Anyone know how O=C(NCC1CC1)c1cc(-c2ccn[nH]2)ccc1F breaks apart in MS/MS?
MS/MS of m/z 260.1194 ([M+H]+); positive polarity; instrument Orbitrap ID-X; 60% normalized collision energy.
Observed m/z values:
STRONG (>30%) | 55.0542 134.0399 152.0505 161.0508 189.0457
MEDIUM (5-30%) | 107.0290 160.0430 163.0665
